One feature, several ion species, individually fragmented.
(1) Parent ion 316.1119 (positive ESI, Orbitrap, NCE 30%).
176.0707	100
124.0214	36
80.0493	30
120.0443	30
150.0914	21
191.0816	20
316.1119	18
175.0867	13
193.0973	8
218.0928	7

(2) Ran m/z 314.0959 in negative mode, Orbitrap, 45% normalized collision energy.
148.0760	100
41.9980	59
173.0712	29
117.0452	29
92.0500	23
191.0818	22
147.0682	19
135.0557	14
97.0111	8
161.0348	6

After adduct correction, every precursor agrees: 315.1046 from 316.1119 as [M+H]+, 315.1032 from 314.0959 as [M-H]-.
Q: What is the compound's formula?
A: C16H17N3O2S
Q: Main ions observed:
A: from the [M+H]+ precursor, 191.0816 C10H11N2O2+, 176.0707 C10H10NO2+, 150.0914 C9H12NO+, 124.0214 C6H6NS+, 120.0443 C7H6NO+
Q: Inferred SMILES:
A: CCC(=O)Nc1ccc(C(=O)NN=Cc2sccc2C)cc1
